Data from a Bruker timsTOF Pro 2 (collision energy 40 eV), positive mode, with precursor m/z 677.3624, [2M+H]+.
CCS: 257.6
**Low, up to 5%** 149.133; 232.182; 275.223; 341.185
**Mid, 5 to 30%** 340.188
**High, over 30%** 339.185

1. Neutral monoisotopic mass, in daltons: 338.1776
2. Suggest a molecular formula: C16H26N4O2S
3. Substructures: sulfonamide
4. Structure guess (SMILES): CC(NS(=O)(=O)CC12CC3CC(CC(C3)C1)C2)c1nncn1C
